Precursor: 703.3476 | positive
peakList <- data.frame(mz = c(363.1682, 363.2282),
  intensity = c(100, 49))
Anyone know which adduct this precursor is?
[2M+Na]+
Exact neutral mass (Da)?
340.1787
Top-ranked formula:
C20H24N2O3
Enter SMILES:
Cc1ccc(NC(=O)COc2cc(C(=O)N(C)C)ccc2C)cc1C
MS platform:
Bruker timsTOF Pro 2
Which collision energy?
20 eV
Collision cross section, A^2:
256.7
